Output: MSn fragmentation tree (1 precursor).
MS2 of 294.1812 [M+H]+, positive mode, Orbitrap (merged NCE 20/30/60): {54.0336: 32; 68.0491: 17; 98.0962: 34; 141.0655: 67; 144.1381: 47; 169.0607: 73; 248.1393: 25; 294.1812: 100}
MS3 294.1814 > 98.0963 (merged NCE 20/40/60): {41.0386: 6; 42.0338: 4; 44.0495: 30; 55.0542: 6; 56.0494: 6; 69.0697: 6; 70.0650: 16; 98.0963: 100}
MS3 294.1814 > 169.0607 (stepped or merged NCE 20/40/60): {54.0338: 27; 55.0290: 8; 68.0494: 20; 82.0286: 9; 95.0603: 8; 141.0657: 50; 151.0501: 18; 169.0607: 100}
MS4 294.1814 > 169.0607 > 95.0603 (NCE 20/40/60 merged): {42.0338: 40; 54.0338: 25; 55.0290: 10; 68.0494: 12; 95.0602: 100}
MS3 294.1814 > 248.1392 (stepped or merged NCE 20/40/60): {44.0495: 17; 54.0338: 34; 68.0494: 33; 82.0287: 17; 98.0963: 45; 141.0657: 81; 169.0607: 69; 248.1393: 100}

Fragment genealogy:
C15H24N3O3+ -(C9H12N2O3)-> C6H12N+
C15H24N3O3+ -(C2H6O)-> C13H18N3O2+
1. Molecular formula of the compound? C15H23N3O3
2. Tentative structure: CCOCC1CCCN(C(=O)c2nc(C)c(C)[nH]c2=O)C1
